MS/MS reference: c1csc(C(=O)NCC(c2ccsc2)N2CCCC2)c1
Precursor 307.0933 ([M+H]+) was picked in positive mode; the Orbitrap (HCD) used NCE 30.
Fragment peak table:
72.081 11
110.990 100
152.016 3
218.994 5
236.020 48
